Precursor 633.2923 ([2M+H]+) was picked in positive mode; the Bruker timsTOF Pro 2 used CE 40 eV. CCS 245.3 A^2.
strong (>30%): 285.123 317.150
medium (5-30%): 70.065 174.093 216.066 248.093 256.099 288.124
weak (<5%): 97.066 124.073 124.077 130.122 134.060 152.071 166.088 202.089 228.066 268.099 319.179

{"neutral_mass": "316.1423", "precursor_ion": "C34H41N4O8+", "fragments": "317.150 C17H21N2O4+; 285.123 C16H17N2O3+; 256.099 C15H14NO3+; 248.093 C13H14NO4+; 70.065 C4H8N+", "diagnostic_ions": "70.065 = pyrrolinium (proline/pyrrolidine immonium)", "formula": "C17H20N2O4", "rdbe": "9", "groups": "ester; amide; lactam; methoxy; benzene ring", "smiles": "COC(=O)c1ccc(C)c(NC(=O)C2CC(=O)N(C3CC3)C2)c1"}
